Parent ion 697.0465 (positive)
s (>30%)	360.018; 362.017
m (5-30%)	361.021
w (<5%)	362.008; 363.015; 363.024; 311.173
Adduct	[2M+Na]+
Neutral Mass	337.0288
Formula	C14H12ClN3O3S
Fragments	360.018 C14H12ClN3NaO3S+
Instrument	Bruker timsTOF Pro 2
Collision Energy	40 eV
Ccs	251.7
